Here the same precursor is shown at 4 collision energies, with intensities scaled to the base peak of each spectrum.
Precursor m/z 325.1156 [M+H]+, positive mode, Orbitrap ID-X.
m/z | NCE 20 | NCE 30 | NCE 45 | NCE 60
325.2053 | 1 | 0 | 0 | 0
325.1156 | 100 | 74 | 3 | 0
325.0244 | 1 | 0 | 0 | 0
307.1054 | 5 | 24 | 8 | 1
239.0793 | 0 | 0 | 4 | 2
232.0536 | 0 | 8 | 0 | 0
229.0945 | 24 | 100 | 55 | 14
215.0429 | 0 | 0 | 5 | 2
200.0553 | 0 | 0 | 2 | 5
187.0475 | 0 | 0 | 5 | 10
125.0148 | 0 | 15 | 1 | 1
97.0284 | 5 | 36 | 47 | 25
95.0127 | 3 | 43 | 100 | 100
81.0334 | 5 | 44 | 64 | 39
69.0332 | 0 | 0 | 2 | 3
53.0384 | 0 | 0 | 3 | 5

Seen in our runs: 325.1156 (C16H16F3N2O2+) tops the low-energy scan, 95.0127 (C5H3O2+) tops the high-energy scan.
FRAGMENTS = 307.1054 C16H14F3N2O+, 229.0945 C11H12F3N2+, 97.0284 C5H5O2+, 95.0127 C5H3O2+
FORMULA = C16H15F3N2O2
SMILES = O=C(Nc1cc(C(F)(F)F)ccc1N1CCCC1)c1ccco1
